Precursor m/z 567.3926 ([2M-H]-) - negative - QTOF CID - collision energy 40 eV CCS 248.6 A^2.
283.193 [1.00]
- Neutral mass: 284.2001
- Give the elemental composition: C17H24N4
